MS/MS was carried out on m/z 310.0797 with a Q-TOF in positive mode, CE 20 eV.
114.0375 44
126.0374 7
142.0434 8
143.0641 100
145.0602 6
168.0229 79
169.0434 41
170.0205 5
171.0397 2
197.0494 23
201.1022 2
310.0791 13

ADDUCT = [M+H]+
FORMULA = C12H15N5OS2
FRAGMENTS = 197.0494 C7H9N4OS+; 169.0434 C7H9N2OS+; 168.0229 C6H6N3OS+; 143.0641 C6H11N2S+; 142.0434 C5H8N3S+; 126.0374 C6H8NS+; 114.0375 C5H8NS+
SMILES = Cc1nc(C)c(CNC(=O)Nc2nnc(C3CC3)s2)s1
